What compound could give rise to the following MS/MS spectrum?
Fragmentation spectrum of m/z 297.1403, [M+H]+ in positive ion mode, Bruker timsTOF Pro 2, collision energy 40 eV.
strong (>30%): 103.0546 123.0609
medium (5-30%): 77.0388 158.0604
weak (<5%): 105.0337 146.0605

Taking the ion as [M+H]+, the neutral mass is 297.1403 - 1.0073 = 296.1330 Da.
Accurate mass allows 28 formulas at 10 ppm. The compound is C18H17FN2O (+1.8 ppm, 11 rings plus double bonds).
Consistent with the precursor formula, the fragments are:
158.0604 C10H8NO+, loss of C8H10FN
146.0605 C9H8NO+, loss of C9H10FN
123.0609 C8H8F+, loss of C10H10N2O
103.0546 C8H7+, loss of C10H11FN2O
77.0388 C6H5+, loss of C12H13FN2O; phenyl
Substructure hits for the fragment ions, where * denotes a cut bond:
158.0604 *Cc1ncc(-c2ccccc2)o1
146.0605 *c1ncc(-c2ccccc2)o1
123.0609 *Cc1ccc(F)c(C)c1
103.0546 *Cc1ccc(*)c(C)c1
The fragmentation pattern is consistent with Cc1cc(CNCc2ncc(-c3ccccc3)o2)ccc1F, formula C18H17FN2O.
